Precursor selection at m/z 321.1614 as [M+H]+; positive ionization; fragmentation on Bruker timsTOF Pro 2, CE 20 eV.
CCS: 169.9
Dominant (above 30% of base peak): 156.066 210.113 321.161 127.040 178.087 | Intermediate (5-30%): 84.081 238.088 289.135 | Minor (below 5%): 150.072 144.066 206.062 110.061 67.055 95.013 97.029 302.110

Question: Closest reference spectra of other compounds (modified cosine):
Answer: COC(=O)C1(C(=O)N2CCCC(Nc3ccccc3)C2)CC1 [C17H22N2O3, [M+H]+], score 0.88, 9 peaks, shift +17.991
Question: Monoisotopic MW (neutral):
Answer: 320.1536
Question: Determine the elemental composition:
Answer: C17H21FN2O3
Question: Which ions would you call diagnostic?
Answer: 84.081 = tetrahydropyridinium (piperidine type)
Question: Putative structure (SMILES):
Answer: COC(=O)C1(C(=O)N2CCC(Nc3ccccc3F)CC2)CC1
